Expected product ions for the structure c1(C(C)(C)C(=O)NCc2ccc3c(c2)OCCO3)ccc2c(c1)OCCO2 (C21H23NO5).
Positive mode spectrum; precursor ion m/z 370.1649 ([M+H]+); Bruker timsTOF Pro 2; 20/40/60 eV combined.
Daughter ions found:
149.0602; 1.000 = C9H9O2+ | 177.0915; 0.335 = C11H13O2+ | 123.0446; 0.094 = C7H7O2+ | 370.1653; 0.085 = C21H24NO5+ | 77.0386; 0.060 = C6H5+ | 121.0653; 0.051 = C8H9O+ | 234.1128; 0.039 = C13H16NO3+ | 105.0340; 0.034 = C7H5O+
